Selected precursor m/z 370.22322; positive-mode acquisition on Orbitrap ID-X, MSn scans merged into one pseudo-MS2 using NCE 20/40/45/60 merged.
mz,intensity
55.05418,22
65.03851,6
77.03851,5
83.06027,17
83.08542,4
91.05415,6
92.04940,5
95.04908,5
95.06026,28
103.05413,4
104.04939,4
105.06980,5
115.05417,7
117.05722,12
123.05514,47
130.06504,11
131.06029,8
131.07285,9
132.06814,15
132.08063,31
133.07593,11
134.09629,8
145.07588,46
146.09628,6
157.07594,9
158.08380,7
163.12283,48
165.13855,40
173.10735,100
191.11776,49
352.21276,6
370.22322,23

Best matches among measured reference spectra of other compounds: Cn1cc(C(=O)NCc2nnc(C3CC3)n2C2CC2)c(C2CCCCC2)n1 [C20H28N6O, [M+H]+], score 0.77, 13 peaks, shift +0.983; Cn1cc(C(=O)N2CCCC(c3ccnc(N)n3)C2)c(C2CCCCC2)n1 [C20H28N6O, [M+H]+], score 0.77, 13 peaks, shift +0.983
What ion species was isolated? [M+H]+
Best-fit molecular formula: C20H27N5O2
Functional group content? amide; pyridine; morpholine; pyrazole
Which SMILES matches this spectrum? Cn1cc(C(=O)Nc2ccc(N3CCOCC3)cn2)c(C2CCCCC2)n1
